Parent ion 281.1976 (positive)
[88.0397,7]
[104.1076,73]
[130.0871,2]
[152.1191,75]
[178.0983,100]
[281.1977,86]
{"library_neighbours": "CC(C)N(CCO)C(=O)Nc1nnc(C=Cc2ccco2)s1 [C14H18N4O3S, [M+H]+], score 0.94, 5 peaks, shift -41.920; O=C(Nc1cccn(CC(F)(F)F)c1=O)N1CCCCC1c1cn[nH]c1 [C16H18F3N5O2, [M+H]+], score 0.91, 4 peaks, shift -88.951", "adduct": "[M+H]+", "formula": "C14H24N4O2", "name": "1-(6-tert-butylpyridazin-3-yl)-3-(2-hydroxyethyl)-3-(propan-2-yl)urea", "smiles": "CC(C)N(CCO)C(=O)Nc1ccc(C(C)(C)C)nn1", "instrument": "Bruker timsTOF Pro 2", "collision_energy": "20 eV", "ccs": "172.1"}
